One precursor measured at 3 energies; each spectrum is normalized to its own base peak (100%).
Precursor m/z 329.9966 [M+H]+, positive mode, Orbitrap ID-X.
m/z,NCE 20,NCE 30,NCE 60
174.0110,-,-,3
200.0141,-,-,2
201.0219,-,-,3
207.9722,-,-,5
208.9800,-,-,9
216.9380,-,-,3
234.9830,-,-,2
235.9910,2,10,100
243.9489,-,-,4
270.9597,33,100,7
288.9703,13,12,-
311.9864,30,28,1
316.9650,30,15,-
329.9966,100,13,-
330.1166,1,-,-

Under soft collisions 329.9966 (C13H11Cl3N3O+) leads; under hard collisions 235.9910 (C11H6Cl2N2+) leads.
Base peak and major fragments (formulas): 311.9864 C13H9Cl3N3+; 270.9597 C11H6Cl3N2+; 235.9910 C11H6Cl2N2+
So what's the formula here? C13H10Cl3N3O
Give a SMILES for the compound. CNC(=O)c1ccc(-c2cc(Cl)cc(Cl)c2Cl)c(N)n1
